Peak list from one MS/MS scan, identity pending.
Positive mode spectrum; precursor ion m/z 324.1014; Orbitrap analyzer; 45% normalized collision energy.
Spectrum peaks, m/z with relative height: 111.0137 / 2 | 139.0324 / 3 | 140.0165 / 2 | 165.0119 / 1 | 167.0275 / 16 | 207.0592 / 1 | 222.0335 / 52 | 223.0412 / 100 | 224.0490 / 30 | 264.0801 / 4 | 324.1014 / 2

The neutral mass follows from [M+H]+ as 324.1014 - 1.0073 = 323.0941 Da.
There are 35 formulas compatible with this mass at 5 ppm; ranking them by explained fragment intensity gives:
C14H17N3O4S +0.5 ppm, 100%
C14H14F5NO2 -1.1 ppm, 88%
C15H10FN7O +3.2 ppm, 88%
C11H15F2N3O6 +3.8 ppm, 88%
C7H20ClFN5O4P +4.9 ppm, 83%
The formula C14H17N3O4S best accounts for the observed fragments, at +0.5 ppm and RDBE 8.
With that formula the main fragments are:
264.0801 C12H14N3O2S+, loss of C2H4O2
224.0490 C9H10N3O2S+, loss of C5H8O2
222.0335 C9H8N3O2S+, loss of C5H10O2
Fragment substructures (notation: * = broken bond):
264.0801 *C(CC)Sc1ccnc2c1c(=O)n(C)c(=O)n2C
224.0490 *Sc1ccnc2c1c(=O)n(C)c(=O)n2C
222.0335 *Sc1ccnc2c1c(=O)n(C)c(=O)n2C
Annotation: CCC(Sc1ccnc2c1c(=O)n(C)c(=O)n2C)C(=O)OC, C14H17N3O4S
